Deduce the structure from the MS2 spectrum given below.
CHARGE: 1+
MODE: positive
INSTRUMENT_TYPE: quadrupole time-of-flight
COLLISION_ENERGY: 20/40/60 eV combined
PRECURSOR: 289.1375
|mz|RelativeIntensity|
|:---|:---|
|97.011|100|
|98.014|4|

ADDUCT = [M+H]+
FORMULA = C16H20N2OS
GROUPS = amide, primary amine, benzene ring, thiophene
SMILES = CC(N)C(=O)N(CCc1ccccc1)Cc1cccs1
